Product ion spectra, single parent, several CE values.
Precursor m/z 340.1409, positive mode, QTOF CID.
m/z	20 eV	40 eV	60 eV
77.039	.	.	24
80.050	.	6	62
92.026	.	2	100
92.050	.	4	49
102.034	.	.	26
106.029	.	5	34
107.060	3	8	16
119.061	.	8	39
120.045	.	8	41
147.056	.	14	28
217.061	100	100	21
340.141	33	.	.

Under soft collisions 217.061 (C11H9N2O3+) leads; under hard collisions 92.026 (C4H2N3+) leads.
ADDUCT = [M+H]+
FRAGMENTS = 217.061 C11H9N2O3+; 147.056 C8H7N2O+; 120.045 C7H6NO+; 107.060 C6H7N2+; 106.029 C6H4NO+; 102.034 C7H4N+; 92.050 C6H6N+; 92.026 C4H2N3+
FORMULA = C17H17N5O3
SMILES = c1(OCc2noc(C)n2)cccc(C(=O)N2CCc3[nH]ncc3C2)c1
NAME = 5-methyl-3-[(3-{1H,4H,5H,6H,7H-pyrazolo[4,3-c]pyridine-5-carbonyl}phenoxy)methyl]-1,2,4-oxadiazole
